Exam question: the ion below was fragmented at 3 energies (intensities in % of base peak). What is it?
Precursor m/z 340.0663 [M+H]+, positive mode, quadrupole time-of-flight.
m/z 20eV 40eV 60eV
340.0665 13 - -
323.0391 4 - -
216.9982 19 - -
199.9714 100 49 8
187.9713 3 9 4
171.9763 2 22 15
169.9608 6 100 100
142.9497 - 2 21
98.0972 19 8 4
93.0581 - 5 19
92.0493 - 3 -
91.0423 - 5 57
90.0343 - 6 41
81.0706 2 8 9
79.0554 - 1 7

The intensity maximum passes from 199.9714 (C7H7BrNO+) at low energy to 169.9608 (C6H5BrN+) at high energy.
FRAGMENTS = 216.9982 C7H10BrN2O+; 199.9714 C7H7BrNO+; 171.9763 C6H7BrN+; 169.9608 C6H5BrN+; 98.0972 C6H12N+; 93.0581 C6H7N+; 91.0423 C6H5N+; 90.0343 C6H4N+
FORMULA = C14H18BrN3O2
SMILES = COc1ncc(Br)cc1CNC(=O)NCC1=CCCC1
